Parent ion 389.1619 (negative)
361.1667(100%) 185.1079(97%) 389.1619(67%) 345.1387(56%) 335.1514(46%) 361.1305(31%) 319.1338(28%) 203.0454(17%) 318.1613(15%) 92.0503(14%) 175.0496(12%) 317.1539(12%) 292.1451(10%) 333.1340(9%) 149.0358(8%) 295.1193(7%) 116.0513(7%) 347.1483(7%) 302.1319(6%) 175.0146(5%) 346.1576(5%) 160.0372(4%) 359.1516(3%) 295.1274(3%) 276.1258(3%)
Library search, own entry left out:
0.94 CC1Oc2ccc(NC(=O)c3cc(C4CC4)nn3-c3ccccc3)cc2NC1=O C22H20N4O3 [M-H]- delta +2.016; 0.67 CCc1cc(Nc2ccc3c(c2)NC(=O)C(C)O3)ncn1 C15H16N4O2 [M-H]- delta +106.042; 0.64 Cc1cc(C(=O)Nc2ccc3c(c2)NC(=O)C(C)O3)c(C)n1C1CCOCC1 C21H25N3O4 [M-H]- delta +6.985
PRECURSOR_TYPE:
[M-H]-
Which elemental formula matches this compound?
C22H22N4O3
Report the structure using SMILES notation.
CC1Oc2ccc(NC(=O)c3cc(C(C)C)n(-c4ccccc4)n3)cc2NC1=O
MS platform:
Bruker timsTOF Pro 2
Collision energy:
40 eV
CCS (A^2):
199.4
